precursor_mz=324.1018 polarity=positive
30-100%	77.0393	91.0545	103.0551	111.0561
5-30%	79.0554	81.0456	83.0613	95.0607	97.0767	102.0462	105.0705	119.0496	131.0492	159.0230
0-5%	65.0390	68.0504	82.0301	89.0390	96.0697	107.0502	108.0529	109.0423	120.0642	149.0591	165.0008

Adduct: [M+H]+
Candidate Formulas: C14H17N3O4S (+1.7 ppm), C15H10FN7O (+4.4 ppm), C10H19ClN5O3P (+9.7 ppm); 63 CHNOPSFCl formulas within 10 ppm
Formula: C14H17N3O4S
Fragments: 131.0492 C9H7O+, 105.0705 C8H9+, 103.0551 C8H7+, 91.0545 C7H7+, 77.0393 C6H5+
Smiles: c1cc(CCNS(=O)(=O)c2c(C)cnn2C)ccc1C(=O)O
Instrument: Bruker timsTOF Pro 2
Collision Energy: 60 eV
Ccs: 161.4
